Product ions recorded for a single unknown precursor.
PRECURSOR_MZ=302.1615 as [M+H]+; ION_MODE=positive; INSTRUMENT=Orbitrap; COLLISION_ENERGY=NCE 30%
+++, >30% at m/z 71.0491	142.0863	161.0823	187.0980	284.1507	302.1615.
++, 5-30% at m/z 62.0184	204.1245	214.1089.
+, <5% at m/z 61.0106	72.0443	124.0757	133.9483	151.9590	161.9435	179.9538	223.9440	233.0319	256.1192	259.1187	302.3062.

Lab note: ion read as [M+H]+, so M = 302.1615 - 1.0073 = 301.1542 Da.
The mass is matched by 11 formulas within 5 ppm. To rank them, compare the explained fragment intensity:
C15H19N5O2 +1.2 ppm, 91%
C12H20FN5O3 -2.6 ppm, 59%
C15H27NOS2 +2.7 ppm, 45%
C7H21ClFN9O +0.2 ppm, 40%
C11H24FNO7 +1.8 ppm, 31%
The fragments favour C15H19N5O2 (+1.2 ppm; RDBE 9).
Formulas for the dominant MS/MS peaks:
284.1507 C15H18N5O+, loss of water (H2O)
214.1089 C11H12N5+, loss of C4H8O2
204.1245 C10H14N5+, loss of C5H6O2
187.0980 C10H11N4+, loss of C5H9NO2
161.0823 C8H9N4+, loss of C7H11NO2
142.0863 C7H12NO2+, loss of C8H8N4
72.0443 C3H6NO+, loss of C12H14N4O
71.0491 C4H7O+, loss of C11H13N5O
Everything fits O=C(NCCNc1cc(-n2cccc2)ncn1)C1CCCO1, a C15H19N5O2 molecule.
